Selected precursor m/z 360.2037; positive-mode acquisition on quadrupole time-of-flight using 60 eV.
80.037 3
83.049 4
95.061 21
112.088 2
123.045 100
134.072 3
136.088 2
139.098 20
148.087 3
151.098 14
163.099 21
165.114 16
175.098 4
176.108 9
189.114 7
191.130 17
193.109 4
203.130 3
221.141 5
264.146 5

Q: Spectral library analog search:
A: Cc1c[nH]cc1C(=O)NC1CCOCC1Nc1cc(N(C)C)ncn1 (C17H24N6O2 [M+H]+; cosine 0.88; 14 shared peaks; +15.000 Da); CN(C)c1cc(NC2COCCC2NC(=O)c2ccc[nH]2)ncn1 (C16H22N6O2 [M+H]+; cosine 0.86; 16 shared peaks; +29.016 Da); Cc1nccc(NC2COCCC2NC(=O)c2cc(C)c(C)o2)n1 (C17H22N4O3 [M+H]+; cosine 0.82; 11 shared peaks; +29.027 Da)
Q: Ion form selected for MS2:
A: [M+H]+
Q: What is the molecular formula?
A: C18H25N5O3
Q: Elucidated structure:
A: Cc1cc(C)c(C(=O)NC2CCOCC2Nc2cc(N(C)C)ncn2)o1
